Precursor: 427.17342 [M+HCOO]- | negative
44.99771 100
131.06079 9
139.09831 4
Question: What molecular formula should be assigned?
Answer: C19H22N6O3
Question: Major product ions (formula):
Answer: 131.06079 C8H7N2-
Question: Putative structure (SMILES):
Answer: Cn1c(N2CCC(NC(=O)Cc3cn4ccccc4n3)C2)cc(=O)n(C)c1=O
Question: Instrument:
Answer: Orbitrap ID-X
Question: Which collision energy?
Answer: 60% (normalized)
